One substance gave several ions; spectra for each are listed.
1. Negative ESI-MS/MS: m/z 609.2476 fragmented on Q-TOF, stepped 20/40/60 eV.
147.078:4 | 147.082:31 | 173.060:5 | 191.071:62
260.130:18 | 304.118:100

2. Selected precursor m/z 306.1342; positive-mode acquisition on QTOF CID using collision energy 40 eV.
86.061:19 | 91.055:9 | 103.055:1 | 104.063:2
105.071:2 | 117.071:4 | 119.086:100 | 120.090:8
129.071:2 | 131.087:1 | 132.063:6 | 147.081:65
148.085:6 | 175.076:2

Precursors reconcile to 305.1274 from 609.2476 as [2M-H]-, 305.1269 from 306.1342 as [M+H]+.
1. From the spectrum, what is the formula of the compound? C16H19NO5
2. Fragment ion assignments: from the [M+H]+ precursor, 147.081 C10H11O+; 119.086 C9H11+; 117.071 C9H9+; 91.055 C7H7+; 86.061 C4H8NO+
3. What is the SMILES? Cc1cc2c(cc1C)OC(C(=O)N1CCOCC1C(=O)O)C2
